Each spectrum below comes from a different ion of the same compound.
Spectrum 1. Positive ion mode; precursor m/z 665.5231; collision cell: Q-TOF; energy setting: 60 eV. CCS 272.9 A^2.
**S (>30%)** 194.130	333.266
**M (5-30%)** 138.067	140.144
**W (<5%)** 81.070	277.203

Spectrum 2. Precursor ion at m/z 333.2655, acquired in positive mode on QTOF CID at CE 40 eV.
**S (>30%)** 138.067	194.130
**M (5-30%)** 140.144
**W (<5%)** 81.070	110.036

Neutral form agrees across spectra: 332.2579 from 665.5231 as [2M+H]+, 332.2582 from 333.2655 as [M+H]+.
{"formula": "C19H32N4O", "fragments": "from the [M+H]+ precursor, 194.130 C10H16N3O+; 140.144 C9H18N+; 138.067 C6H8N3O+; 81.070 C6H9+", "name": "N-[5-ethyl-1-(2-methylpropyl)-1H-pyrazol-4-yl]-9-methyl-6-azaspiro[3.5]nonane-6-carboxamide", "smiles": "CCc1c(NC(=O)N2CCC(C)C3(CCC3)C2)cnn1CC(C)C"}
